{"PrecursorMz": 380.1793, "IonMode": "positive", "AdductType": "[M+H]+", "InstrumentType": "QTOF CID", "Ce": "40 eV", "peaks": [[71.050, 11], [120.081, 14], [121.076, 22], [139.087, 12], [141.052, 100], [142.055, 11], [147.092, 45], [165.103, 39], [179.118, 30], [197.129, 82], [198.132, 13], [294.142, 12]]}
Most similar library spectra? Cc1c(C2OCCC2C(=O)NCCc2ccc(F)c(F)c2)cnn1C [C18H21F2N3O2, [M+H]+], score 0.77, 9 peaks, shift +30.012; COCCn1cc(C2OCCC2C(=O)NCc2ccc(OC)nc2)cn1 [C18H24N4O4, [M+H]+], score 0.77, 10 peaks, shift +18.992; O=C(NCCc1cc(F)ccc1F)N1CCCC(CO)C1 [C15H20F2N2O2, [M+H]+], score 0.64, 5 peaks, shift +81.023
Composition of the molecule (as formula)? C19H23F2N3O3
Assigned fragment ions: 179.118 C10H15N2O+, 141.052 C8H7F2+, 139.087 C7H11N2O+, 121.076 C7H9N2+, 120.081 C8H10N+
Rings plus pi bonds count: 9
Best-matching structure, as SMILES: COCCn1cc(C2OCCC2C(=O)NCCc2c(F)cccc2F)cn1
